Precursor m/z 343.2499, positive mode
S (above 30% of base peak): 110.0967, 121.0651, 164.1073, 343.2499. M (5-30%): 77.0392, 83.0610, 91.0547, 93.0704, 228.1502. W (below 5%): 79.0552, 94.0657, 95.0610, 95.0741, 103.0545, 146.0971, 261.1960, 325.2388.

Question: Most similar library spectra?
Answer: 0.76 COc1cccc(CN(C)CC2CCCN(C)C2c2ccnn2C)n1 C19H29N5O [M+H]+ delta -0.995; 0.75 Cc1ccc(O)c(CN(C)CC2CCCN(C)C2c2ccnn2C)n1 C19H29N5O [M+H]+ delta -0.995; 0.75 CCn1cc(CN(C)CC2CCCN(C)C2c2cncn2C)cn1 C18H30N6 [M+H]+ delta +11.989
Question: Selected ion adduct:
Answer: [M+H]+
Question: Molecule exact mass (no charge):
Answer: 342.2420
Question: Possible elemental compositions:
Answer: C12H32ClFN8 (+1.1 ppm), C20H30N4O (+1.9 ppm), C14H32F2N4O3 (-4.7 ppm), C19H34O5 (+5.8 ppm); 14 CHNOPSFCl formulas within 10 ppm
Question: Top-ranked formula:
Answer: C20H30N4O
Question: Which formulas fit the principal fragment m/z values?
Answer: 164.1073 C10H14NO+; 121.0651 C8H9O+; 110.0967 C7H12N+
Question: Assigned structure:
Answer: CN(Cc1ccc(CO)cc1)CC1CCCN(C)C1c1cncn1C
Question: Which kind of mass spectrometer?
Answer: Bruker timsTOF Pro 2
Question: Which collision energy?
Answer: stepped 20/40/60 eV
Question: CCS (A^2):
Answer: 176.9
